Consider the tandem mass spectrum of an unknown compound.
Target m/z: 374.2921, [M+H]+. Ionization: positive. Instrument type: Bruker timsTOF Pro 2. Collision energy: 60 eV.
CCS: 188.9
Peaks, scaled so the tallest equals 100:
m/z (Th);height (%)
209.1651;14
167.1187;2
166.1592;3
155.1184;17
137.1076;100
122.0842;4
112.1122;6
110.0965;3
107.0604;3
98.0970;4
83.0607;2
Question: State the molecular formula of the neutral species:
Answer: C21H35N5O
Question: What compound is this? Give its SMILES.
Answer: CC(NC(=O)N1CC(C)(C)C1c1nccn1C)C1CCCN(C2CCC2)C1
Question: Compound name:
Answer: N-[1-(1-cyclobutylpiperidin-3-yl)ethyl]-3,3-dimethyl-2-(1-methyl-1H-imidazol-2-yl)azetidine-1-carboxamide
